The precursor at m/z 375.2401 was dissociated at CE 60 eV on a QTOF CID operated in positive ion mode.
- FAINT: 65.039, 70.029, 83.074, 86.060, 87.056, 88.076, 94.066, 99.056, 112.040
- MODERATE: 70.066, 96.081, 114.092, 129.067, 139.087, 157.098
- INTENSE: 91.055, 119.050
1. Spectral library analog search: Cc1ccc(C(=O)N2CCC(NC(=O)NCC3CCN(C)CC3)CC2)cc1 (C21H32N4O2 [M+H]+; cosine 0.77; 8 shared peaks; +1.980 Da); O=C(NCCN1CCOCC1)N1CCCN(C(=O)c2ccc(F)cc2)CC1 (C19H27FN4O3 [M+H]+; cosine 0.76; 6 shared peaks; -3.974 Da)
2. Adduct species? [M+H]+
3. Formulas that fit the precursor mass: C15H33F3N4OS (+0.3 ppm), C18H35N2O4P (-1.7 ppm), C20H30N4O3 (+2.8 ppm), C15H31ClN8O (+5.0 ppm), C14H31N8O2P (+5.5 ppm); 33 CHNOPSFCl formulas within 10 ppm
4. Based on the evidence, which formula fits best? C20H30N4O3
5. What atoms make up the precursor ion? C20H31N4O3+
6. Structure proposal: Cc1ccc(C(=O)N2CCC(NC(=O)NCCN3CCC(O)C3)CC2)cc1
